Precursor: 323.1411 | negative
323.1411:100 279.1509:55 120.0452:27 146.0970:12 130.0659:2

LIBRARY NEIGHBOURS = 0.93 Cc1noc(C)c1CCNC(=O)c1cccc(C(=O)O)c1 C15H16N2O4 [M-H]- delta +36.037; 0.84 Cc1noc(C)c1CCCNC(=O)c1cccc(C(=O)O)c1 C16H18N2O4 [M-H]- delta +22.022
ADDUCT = [M-H]-
FORMULA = C19H20N2O3
SMILES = N(CCN1CCc2ccccc2C1)C(=O)c1ccc(C(=O)O)cc1
INSTRUMENT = Bruker timsTOF Pro 2
COLLISION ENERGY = 20/40/60 eV combined
CCS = 196.3
